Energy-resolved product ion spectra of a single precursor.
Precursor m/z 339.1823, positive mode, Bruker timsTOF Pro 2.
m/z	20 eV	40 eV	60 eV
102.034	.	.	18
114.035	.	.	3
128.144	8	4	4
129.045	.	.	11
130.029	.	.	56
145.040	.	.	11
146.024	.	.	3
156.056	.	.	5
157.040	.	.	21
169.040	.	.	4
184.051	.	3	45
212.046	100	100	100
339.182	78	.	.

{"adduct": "[M+H]+", "formula": "C19H22N4O2", "smiles": "CC1(C)CCCN(C(=O)c2c[nH]n3c2nc(=O)c2ccccc23)CC1"}
